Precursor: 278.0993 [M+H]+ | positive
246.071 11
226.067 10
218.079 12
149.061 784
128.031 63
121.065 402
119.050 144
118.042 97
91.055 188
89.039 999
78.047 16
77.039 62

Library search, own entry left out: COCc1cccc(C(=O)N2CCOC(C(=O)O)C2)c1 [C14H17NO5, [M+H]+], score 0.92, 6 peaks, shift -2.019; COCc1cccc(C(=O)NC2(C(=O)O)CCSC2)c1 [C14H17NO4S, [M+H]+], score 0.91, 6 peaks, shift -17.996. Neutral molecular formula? C15H13F2NO2. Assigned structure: COCc1cccc(C(=O)Nc2ccc(F)c(F)c2)c1. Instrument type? Bruker timsTOF Pro 2. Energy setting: 40 eV.
